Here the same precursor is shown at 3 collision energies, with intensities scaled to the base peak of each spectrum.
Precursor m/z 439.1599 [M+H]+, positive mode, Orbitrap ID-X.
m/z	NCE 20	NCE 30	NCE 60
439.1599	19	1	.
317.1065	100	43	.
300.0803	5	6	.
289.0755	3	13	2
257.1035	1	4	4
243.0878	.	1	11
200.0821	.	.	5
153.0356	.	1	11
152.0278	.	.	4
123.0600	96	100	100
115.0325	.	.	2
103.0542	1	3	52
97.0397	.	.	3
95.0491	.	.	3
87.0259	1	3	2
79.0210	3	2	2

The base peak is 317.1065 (C15H17N4O2S+) when the collision energy is low and 123.0600 (C8H8F+) when it is high.
{"fragments": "317.1065 C15H17N4O2S+; 289.0755 C13H13N4O2S+; 243.0878 C12H11N4O2+; 123.0600 C8H8F+; 103.0542 C8H7+", "formula": "C23H23FN4O2S", "smiles": "c1cc(C(C)NC(=O)c2ccc(Oc3nccnc3N3CCSCC3)cc2)ccc1F"}
